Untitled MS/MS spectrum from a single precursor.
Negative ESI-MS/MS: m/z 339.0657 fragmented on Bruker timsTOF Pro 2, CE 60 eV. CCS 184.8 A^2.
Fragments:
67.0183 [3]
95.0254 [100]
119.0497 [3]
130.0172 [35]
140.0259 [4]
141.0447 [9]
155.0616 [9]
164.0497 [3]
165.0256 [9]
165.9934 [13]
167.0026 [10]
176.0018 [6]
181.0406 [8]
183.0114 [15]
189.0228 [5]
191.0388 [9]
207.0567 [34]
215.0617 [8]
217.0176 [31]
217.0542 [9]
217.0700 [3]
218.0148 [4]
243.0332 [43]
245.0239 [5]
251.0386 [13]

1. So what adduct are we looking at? [M-H]-
2. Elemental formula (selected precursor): C17H12ClN4O2-
3. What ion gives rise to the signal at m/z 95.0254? C4H3N2O-
4. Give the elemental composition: C17H13ClN4O2
5. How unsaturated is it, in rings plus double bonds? 13
6. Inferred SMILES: O=C(Nc1ccc(Cl)cc1Nc1ccccc1)c1ccc(=O)[nH]n1
